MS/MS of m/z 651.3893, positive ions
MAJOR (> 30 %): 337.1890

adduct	[2M+Na]+
formula	C19H26N2O2
fragments	337.1890 C19H26N2NaO2+
smiles	CCNC(=O)CCCC(=O)N1CC2(CCC2)C1c1ccccc1
name	N-ethyl-5-oxo-5-{1-phenyl-2-azaspiro[3.3]heptan-2-yl}pentanamide
instrument	Bruker timsTOF Pro 2
collision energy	40 eV
ccs	262.0
